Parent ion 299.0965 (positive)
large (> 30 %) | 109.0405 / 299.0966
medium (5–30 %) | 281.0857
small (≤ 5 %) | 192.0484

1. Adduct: [M+H]+
2. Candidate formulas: C9H13F3N4O4 (+1.1 ppm), C15H14N4OS (+1.3 ppm), C10H18O10 (-2.6 ppm), C13H21Cl2FO2 (-3.5 ppm), C11H20ClFN2O2S (-8.7 ppm); 45 CHNOPSFCl formulas within 10 ppm
3. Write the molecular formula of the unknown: C15H14N4OS
4. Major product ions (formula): 281.0857 C15H13N4S+, 109.0405 C5H5N2O+
5. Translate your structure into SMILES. Cn1cc(C(=O)Nc2nc(Cc3ccccc3)cs2)cn1
6. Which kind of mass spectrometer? Bruker timsTOF Pro 2
7. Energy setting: 20 eV
8. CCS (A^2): 170.9
